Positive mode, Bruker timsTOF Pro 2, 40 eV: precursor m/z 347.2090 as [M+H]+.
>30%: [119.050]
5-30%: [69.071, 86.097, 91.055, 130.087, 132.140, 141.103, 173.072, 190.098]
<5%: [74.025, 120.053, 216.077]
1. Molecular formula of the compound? C18H26N4O3
2. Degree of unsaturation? 8
3. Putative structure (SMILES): CCOCC(NC(=O)NCc1noc(-c2ccccc2C)n1)C(C)C
